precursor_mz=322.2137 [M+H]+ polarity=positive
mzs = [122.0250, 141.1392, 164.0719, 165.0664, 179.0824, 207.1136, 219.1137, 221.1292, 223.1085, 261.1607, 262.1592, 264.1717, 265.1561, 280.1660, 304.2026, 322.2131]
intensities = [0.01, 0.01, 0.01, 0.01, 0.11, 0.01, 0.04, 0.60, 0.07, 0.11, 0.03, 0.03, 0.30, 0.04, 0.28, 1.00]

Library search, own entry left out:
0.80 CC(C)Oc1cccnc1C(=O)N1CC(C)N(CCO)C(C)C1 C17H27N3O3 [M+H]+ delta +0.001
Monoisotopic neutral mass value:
321.2052
Provide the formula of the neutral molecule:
C17H27N3O3
RDBE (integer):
6
Please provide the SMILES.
CC(C)Oc1ccc(C(=O)N2CC(C)N(CCO)C(C)C2)nc1
Library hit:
2-[(2R,6S)-2,6-dimethyl-4-[5-(propan-2-yloxy)pyridine-2-carbonyl]piperazin-1-yl]ethan-1-ol
Instrument:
Bruker timsTOF Pro 2
Energy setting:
20 eV
CCS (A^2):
184.7
